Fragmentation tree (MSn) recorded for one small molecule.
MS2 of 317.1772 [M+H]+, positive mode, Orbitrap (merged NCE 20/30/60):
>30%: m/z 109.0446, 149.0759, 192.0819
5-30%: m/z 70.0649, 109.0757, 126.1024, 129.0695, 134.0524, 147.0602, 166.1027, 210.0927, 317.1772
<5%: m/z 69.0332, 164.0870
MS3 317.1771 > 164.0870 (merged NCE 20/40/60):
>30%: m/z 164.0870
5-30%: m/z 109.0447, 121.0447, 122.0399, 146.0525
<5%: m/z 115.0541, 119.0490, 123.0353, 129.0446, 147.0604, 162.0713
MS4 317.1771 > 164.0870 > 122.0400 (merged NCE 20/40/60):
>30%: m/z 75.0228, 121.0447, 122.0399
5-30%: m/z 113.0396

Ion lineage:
C17H22FN4O+ -(C7H11N3O)-> C10H11FN+ -(C3H6)-> C7H5FN+
- Which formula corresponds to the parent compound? C17H21FN4O
- SMILES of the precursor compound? Cn1cc(CCNC(=O)N2CCCC2c2ccc(F)cc2)cn1
